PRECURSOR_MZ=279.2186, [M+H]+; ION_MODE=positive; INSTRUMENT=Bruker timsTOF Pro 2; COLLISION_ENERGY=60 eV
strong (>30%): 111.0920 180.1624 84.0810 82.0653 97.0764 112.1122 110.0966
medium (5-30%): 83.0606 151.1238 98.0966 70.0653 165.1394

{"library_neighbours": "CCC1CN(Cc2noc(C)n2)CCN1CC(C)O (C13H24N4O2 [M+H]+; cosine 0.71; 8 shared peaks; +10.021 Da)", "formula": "C15H26N4O", "fragments": "180.1624 C11H20N2+; 111.0920 C6H11N2+; 97.0764 C5H9N2+; 84.0810 C5H10N+; 82.0653 C5H8N+", "smiles": "Cc1nnc(C(C)N2CCN(C3CCCC3)C(C)C2)o1"}
